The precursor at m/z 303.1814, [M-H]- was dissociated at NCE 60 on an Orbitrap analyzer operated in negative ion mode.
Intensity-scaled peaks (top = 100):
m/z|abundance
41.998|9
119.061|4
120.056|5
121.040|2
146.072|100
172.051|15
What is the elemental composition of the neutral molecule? C16H24N4O2. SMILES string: CCCN(CC(C)(C)O)C(=O)Nc1ccn2cc(C)nc2c1.
